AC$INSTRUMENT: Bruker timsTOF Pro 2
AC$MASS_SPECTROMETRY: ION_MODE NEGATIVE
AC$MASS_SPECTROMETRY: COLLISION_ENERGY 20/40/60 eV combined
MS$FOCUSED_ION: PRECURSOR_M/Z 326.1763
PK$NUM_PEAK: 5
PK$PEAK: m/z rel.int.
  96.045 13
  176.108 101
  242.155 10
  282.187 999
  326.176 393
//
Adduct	[M-H]-
Formula	C20H25NO3
Precursor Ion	C20H24NO3-
Fragments	282.187 C19H24NO-, 176.108 C11H14NO-
Neutral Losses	CO2 (carbon dioxide) to 282.187
Smiles	CC(c1ccccc1)C1CCCCCN1Cc1cc(C(=O)O)co1
